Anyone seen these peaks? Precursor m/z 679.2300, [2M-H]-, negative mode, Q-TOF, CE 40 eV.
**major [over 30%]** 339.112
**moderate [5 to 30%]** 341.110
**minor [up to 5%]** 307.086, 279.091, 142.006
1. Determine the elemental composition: C16H21ClN2O4
2. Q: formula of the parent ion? C32H41Cl2N4O8-
3. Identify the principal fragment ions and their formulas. 339.112 C16H20ClN2O4-, 307.086 C15H16ClN2O3-, 142.006 C6H5ClNO-
4. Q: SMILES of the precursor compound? COC(=O)C(C)N1CCC(C(=O)Nc2cc(Cl)ccc2O)CC1
